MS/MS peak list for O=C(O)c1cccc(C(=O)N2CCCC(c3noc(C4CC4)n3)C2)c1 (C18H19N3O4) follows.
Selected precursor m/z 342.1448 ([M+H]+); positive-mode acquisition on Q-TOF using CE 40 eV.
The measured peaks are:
mz,intensity
121.029,191
149.024,999
256.108,27
274.119,75
CCS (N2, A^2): 180.9
